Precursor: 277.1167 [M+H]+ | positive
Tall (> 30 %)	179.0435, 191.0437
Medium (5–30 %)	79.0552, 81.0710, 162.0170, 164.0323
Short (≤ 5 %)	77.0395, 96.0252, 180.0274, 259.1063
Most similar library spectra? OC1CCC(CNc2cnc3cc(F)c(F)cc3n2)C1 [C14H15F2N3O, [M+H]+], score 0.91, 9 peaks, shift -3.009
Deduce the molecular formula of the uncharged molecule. C12H15F3N2O2
Proposed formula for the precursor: C12H16F3N2O2+
Exercise: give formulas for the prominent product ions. 191.0437 C7H6F3N2O+; 179.0435 C6H6F3N2O+; 81.0710 C6H9+
What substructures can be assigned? alcohol, pyridine, trifluoromethyl
Proposed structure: OC1CCC(CNc2ccc(OC(F)(F)F)cn2)C1
Which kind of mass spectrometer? Bruker timsTOF Pro 2
Energy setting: 40 eV
Collision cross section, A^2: 156.7
